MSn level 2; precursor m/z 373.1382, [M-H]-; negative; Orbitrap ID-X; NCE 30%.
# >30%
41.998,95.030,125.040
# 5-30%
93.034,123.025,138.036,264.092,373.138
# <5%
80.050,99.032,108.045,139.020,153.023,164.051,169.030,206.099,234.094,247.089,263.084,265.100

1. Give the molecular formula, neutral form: C20H20F2N2O3
2. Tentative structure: O=C(NOCc1ccc(F)cc1)C1CCCN(C(=O)c2ccc(F)cc2)C1
